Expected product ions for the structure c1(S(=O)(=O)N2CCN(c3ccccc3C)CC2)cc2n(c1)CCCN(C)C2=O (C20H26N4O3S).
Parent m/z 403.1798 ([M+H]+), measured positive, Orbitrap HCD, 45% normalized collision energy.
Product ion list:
134.0963 999 C9H12N+
175.1230 177 C11H15N2+
176.1308 172 C11H16N2+
179.0816 52
227.0486 120 C9H11N2O3S+
